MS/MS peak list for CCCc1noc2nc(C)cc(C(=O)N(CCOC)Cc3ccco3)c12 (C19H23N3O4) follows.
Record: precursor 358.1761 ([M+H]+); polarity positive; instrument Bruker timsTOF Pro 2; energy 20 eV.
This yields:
Ion m/z | norm. int. | annotation
----- | ----- | -----
81.033 | 1000 | C5H5O+
203.082 | 77 | C11H11N2O2+
276.135 | 107 | C14H18N3O3+
358.177 | 65 | C19H24N3O4+
